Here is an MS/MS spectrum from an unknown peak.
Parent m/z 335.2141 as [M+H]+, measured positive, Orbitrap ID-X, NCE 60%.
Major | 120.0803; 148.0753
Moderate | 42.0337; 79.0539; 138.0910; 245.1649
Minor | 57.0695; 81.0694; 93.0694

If [M+H]+ is correct, the neutral compound is 335.2141 - 1.0073 = 334.2068 Da.
Elemental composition C19H30N2OS (-3.2 ppm, RDBE 6), picked from 10 formulas within 5 ppm.
Which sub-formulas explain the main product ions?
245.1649 C15H21N2O+, loss of C4H10S
148.0753 C9H10NO+, loss of C10H21NS
120.0803 C8H10N+, loss of C11H21NOS
81.0694 C6H9+, loss of C13H22N2OS
79.0539 C6H7+, loss of C13H24N2OS
57.0695 C4H9+, loss of C15H22N2OS; butyl cation
42.0337 C2H4N+, loss of C17H27NOS
Matched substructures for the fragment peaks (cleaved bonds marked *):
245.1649 *CC1CCCCN1C(=O)c1cccc(N(C)C)c1
148.0753 *C(=O)c1cccc(N(C)C)c1
120.0803 *c1cccc(N(C)C)c1
79.0539 *c1cccc(*)c1
Pretty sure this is CN(C)c1cccc(C(=O)N2CCCCC2CSC(C)(C)C)c1 - formula checks out as C19H30N2OS.
